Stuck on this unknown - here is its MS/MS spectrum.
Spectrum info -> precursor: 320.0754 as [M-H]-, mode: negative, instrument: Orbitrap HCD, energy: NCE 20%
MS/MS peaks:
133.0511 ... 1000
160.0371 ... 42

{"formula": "C14H10F3N5O", "smiles": "O=C(Nc1cccc(C(F)(F)F)c1)Nc1cccn2ncnc12", "name": "3-{[1,2,4]TRIAZOLO[1,5-A]PYRIDIN-8-YL}-1-[3-(TRIFLUOROMETHYL)PHENYL]UREA"}
